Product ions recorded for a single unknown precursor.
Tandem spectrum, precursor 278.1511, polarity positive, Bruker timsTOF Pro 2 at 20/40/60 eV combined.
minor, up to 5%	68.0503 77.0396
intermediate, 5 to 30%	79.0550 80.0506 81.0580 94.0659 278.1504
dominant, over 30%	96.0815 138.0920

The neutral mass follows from [M+H]+ as 278.1511 - 1.0073 = 277.1438 Da.
Mass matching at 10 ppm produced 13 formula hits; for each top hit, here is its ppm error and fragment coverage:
C11H20FN3O4 +0.1 ppm, 100%
C14H19N3O3 +4.3 ppm, 100%
C12H16FN7 -4.7 ppm, 100%
Candidates C14H19N3O3 and C12H16FN7 explain the spectrum equally; C14H19N3O3 is correct (+4.3 ppm, RDBE 7).
Assign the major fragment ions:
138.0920 C8H12NO+, loss of C6H8N2O2
96.0815 C6H10N+, loss of C8H10N2O3
94.0659 C6H8N+, loss of C8H12N2O3
81.0580 C5H7N+, loss of C9H13N2O3
80.0506 C5H6N+, loss of C9H14N2O3
Fragments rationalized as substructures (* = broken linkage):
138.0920 *Cc1ncc(C(C)(C)C)o1
ID: o1c(C(C)(C)C)cnc1Cn1cnc(COC)cc1=O  FORMULA: C14H19N3O3
